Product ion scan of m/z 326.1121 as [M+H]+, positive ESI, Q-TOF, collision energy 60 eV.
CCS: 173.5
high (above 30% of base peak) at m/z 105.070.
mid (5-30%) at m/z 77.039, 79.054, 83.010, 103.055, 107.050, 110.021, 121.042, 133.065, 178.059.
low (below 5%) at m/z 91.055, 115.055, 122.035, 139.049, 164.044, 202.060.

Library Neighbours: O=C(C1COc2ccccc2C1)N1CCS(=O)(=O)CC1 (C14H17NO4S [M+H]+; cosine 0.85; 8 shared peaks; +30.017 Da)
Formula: C15H14F3N3O2
Fragments: 178.059 C6H7F3N3+; 133.065 C9H9O+; 107.050 C7H7O+; 105.070 C8H9+; 103.055 C8H7+; 83.010 C2H2F3+; 79.054 C6H7+; 77.039 C6H5+
Diagnostic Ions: 77.039 = phenyl
Smiles: O=C(Nc1cnn(CC(F)(F)F)c1)C1COc2ccccc2C1
